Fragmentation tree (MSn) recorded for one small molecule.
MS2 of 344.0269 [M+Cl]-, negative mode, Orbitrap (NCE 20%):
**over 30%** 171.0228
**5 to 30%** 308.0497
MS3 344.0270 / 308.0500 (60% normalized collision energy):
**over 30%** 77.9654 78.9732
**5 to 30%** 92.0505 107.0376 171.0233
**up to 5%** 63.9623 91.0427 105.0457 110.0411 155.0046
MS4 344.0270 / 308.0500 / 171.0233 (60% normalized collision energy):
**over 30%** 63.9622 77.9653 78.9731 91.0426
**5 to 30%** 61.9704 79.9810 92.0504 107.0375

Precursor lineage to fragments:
C13H12ClFN3O3S-, minus ClH gives C13H11FN3O3S-, minus C7H4FNO gives C6H7N2O2S-
1. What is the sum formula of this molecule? C13H12FN3O3S
2. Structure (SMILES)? c1(NC(=O)Nc2ccc(S(N)(=O)=O)cc2)ccc(F)cc1
